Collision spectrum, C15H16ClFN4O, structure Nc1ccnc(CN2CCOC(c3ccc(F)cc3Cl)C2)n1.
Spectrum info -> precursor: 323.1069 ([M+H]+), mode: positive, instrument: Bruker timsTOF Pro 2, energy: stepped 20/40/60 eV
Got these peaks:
323.1073 ... 100 (C15H17ClFN4O+),
151.0986 ... 34,
109.0642 ... 25,
148.0567 ... 9 (C9H7FN+),
96.0565 ... 5,
184.0330 ... 5 (C9H8ClFN+),
134.0722 ... 4,
122.0719 ... 3
